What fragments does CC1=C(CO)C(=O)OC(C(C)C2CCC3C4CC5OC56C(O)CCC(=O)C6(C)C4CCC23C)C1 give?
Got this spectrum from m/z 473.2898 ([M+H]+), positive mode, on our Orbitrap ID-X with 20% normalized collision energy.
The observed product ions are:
MAJOR [30-100%]:
301.180 [C19H25O3+], 283.169 [C19H23O2+], 95.049 [C6H7O+]
MODERATE [5-30%]:
473.289 [C28H41O6+], 67.054 [C5H7+], 265.158 [C19H21O+], 255.174 [C18H23O+], 325.216 [C22H29O2+]
